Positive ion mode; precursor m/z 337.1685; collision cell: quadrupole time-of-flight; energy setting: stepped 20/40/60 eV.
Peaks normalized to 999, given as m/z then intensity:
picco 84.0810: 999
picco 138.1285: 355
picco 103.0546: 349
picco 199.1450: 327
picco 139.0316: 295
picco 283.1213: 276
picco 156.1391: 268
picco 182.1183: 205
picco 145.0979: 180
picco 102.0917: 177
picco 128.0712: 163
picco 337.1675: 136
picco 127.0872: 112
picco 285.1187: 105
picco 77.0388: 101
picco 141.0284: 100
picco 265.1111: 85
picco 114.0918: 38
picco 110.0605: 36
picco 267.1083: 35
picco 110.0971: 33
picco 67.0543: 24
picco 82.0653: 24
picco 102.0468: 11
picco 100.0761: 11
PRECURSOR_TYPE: [M+H]+
So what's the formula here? C18H25ClN2O2
Output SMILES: C1CC1COC1CCN(C(=O)NC(C)c2cccc(Cl)c2)CC1
